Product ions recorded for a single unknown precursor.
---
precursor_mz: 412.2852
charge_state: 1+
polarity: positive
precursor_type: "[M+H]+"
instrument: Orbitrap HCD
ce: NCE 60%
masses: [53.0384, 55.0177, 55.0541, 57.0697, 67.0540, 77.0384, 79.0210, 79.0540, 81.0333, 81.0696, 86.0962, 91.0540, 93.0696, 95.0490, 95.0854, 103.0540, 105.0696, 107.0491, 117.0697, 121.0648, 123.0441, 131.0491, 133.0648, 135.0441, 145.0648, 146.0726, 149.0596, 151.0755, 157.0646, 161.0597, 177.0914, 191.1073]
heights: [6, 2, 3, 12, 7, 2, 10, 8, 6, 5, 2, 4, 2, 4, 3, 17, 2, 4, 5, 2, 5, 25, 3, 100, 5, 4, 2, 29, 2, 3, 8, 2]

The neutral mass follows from [M+H]+ as 412.2852 - 1.0073 = 411.2779 Da.
A 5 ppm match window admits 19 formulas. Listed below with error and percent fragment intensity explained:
C19H37N7OS -0.3 ppm, 52%
C23H38FNO4 -1.4 ppm, 83%
C26H37NO3 +1.4 ppm, 96%
C21H38ClN5O +3.5 ppm, 48%
C20H38N5O2P +3.9 ppm, 96%
Rather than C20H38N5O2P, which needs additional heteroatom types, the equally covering C26H37NO3 is selected (+1.4 ppm, RDBE 9).
Fragment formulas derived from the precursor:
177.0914 C11H13O2+, loss of C15H25NO
135.0441 C8H7O2+, loss of C18H31NO
131.0491 C9H7O+, loss of C17H31NO2
103.0540 C8H7+, loss of C18H31NO3
81.0333 C5H5O+, loss of C21H33NO2
79.0540 C6H7+, loss of C20H31NO3
67.0540 C5H7+, loss of C21H31NO3
57.0697 C4H9+, loss of C22H29NO3; butyl cation
53.0384 C4H5+, loss of C22H33NO3
Thus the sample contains Brachystamide b (C26H37NO3), drawn as CC(C)CNC(=O)C=CC=CCCCCCCCCC=Cc1ccc2c(c1)OCO2.
Which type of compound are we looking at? Organoheterocyclic compounds > Benzodioxoles
